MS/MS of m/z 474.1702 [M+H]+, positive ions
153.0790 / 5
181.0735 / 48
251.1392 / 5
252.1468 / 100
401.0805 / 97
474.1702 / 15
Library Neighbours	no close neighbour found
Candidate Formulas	C15H31F3NO10P (-1.8 ppm), C23H27N3O6S (+1.8 ppm), C13H26Cl2F5N9 (+4.4 ppm); 133 CHNOPSFCl formulas within 5 ppm
Formula	C23H27N3O6S
Neutral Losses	C4H11N (diethylamine) to 401.0805
Rdbe	12
Smiles	CCN(CC)C(=O)c1cc(NS(=O)(=O)c2ccc3[nH]c(=O)cc(C)c3c2)c(OC)c(OC)c1
Instrument	Orbitrap ID-X
Collision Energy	NCE 20
